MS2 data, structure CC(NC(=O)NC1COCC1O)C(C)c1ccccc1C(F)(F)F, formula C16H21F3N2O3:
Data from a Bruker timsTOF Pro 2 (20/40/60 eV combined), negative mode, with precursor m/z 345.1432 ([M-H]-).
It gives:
strong (>30%): 133.0460 [C9H6F-] 173.0581 [C9H8F3-]
medium (5-30%): 100.0407 [C4H6NO2-] 113.0389 128.0350 [C5H6NO3-] 145.0614 [C5H9N2O3-] 171.0776 [C7H11N2O3-] 345.1438 [C16H20F3N2O3-]
weak (<5%): 98.0250 [C4H4NO2-] 187.0220
